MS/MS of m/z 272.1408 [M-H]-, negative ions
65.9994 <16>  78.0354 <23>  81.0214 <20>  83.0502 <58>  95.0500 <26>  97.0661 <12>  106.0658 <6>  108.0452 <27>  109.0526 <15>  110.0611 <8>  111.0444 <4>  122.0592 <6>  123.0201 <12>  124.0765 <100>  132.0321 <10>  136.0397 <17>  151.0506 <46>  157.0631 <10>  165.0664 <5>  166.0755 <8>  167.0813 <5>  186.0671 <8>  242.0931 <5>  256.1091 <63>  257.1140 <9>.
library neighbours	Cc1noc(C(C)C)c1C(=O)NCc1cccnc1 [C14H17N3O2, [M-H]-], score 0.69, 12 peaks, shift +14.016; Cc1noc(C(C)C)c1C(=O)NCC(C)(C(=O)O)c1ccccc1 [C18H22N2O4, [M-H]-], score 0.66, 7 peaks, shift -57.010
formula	C15H19N3O2
smiles	Cc1noc(C(C)C)c1C(=O)NC(C)c1cccnc1
name	3-methyl-5-(propan-2-yl)-N-[1-(pyridin-3-yl)ethyl]-1,2-oxazole-4-carboxamide
instrument	Bruker timsTOF Pro 2
collision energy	40 eV
ccs	167.6
